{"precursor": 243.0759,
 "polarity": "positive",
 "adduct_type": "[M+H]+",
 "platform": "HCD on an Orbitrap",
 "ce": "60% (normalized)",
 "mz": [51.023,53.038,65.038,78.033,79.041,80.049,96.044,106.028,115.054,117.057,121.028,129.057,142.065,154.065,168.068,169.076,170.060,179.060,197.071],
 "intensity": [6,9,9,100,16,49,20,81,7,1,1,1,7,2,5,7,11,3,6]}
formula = C13H10N2O3
smiles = O=C(O)c1cccc(NC(=O)c2cccnc2)c1
